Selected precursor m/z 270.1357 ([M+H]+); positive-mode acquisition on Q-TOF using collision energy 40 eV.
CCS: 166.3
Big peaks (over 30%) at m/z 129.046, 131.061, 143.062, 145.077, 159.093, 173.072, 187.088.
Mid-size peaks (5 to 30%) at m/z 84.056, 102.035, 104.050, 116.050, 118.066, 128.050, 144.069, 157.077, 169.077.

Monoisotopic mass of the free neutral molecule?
269.1277
Which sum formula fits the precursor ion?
C14H16N5O+
Determine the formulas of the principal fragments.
173.072 C10H9N2O+; 145.077 C9H9N2+; 131.061 C8H7N2+
Determine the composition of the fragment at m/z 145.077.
C9H9N2+
From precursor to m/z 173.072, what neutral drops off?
C4H7N3
Which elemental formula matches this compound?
C14H15N5O
What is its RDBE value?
10
Substructure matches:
aniline nitrogen, nitrile, benzene ring, morpholine
Top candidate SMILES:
Cn1cnnc1C1CN(c2ccc(C#N)cc2)CCO1
